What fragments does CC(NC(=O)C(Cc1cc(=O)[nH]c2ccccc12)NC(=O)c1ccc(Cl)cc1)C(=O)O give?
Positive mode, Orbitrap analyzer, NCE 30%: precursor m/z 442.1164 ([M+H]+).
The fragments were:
138.9944 100
140.0260 3
160.0755 3
170.0599 25
198.0547 36
213.1021 4
241.0968 5
258.1231 3
287.1024 54
309.0786 6
325.0733 40
353.0680 32
